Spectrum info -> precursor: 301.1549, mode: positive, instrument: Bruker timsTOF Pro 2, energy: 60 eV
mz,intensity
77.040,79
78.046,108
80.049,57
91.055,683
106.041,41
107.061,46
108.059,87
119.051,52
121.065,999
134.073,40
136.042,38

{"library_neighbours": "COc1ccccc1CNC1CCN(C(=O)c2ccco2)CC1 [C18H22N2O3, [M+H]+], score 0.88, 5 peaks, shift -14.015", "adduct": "[M+H]+", "neutral_mass": "300.1474", "formula": "C17H20N2O3", "precursor_ion": "C17H21N2O3+", "fragments": "121.065 C8H9O+; 119.051 C8H7O+; 108.059 C7H8O+; 107.061 C6H7N2+; 91.055 C7H7+; 80.049 C5H6N+; 78.046 C6H6+; 77.040 C6H5+", "smiles": "c1ccc(=O)n(CC(=O)NC(CC)c2ccc(OC)cc2)c1", "name": "N-[1-(4-methoxyphenyl)propyl]-2-(2-oxo-1,2-dihydropyridin-1-yl)acetamide"}
